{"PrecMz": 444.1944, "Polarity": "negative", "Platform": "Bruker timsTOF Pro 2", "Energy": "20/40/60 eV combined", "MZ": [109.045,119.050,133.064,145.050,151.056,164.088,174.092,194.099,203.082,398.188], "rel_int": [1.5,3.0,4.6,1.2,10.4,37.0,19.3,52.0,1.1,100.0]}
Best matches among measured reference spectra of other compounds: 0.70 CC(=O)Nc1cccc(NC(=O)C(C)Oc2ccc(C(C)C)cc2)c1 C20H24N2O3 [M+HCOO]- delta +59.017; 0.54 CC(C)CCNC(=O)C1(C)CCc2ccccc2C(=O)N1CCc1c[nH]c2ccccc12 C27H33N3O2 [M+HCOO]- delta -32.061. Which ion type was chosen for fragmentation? [M+HCOO]-. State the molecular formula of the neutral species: C22H26FN3O3. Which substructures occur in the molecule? urea, benzene ring, pyridine, morpholine, aryl fluoride. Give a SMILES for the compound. Cc1cc(C2CN(C(=O)NCc3ccc(OCC4CC4)nc3)CCO2)ccc1F.
